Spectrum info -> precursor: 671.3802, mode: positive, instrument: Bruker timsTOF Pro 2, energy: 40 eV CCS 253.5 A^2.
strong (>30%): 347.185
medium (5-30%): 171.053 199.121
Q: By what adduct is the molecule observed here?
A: [2M+Na]+
Q: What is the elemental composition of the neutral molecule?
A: C19H24N4O
Q: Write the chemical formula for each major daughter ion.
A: 347.185 C19H24N4NaO+, 199.121 C11H16N2Na+, 171.053 C8H8N2NaO+
Q: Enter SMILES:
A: CC(NC(=O)N1Cc2ccccc2N(C)CC1C)c1ccccn1
